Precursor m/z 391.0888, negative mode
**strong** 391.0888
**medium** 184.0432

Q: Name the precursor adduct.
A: [M-H]-
Q: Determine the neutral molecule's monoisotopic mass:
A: 392.0961
Q: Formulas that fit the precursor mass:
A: C19H21ClN2O3S (-0.2 ppm), C13H22ClN6O2PS (+2.5 ppm), C12H24Cl2FN4O3P (+3.5 ppm); 95 CHNOPSFCl formulas within 5 ppm
Q: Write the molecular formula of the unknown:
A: C19H21ClN2O3S
Q: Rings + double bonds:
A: 10
Q: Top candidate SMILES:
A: Cc1ccc(S(=O)(=O)NCC2CC(=O)N(c3ccc(Cl)cc3)C2)c(C)c1
Q: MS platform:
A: Orbitrap ID-X
Q: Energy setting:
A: NCE 20%
